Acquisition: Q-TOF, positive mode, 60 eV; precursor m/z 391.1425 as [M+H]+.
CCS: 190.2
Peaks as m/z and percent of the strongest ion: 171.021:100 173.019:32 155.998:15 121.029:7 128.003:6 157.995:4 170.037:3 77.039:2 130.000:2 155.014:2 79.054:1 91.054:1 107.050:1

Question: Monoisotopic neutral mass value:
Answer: 390.1346
Question: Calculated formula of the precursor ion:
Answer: C20H24ClN2O4+
Question: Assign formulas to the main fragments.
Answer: 171.021 C8H8ClO2+; 170.037 C8H9ClNO+; 155.998 C7H5ClO2+; 128.003 C6H5ClO+; 121.029 C7H5O2+
Question: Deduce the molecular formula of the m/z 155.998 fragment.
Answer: C7H5ClO2+
Question: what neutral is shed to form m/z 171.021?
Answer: C12H16N2O2
Question: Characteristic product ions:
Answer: 77.039 = phenyl
Question: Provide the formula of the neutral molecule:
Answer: C20H23ClN2O4
Question: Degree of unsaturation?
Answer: 10
Question: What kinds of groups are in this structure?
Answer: amide, methoxy, secondary amine, benzene ring, aryl chloride
Question: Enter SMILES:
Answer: COc1cc(CNCC2CCOc3ccccc32)cc(Cl)c1OCC(N)=O
